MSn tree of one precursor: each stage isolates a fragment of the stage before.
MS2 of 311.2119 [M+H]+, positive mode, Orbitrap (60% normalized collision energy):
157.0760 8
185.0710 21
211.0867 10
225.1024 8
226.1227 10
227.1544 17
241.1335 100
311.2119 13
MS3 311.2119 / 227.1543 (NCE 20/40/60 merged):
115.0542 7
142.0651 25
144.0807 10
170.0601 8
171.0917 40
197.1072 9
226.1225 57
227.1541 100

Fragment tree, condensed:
C20H27N2O+, minus C5H8O gives C15H19N2+
{"formula": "C20H26N2O", "class": "Benzoquinolines", "smiles": "CCCCCNc1c2c(nc3ccccc13)CC(C)(C)CC2=O"}
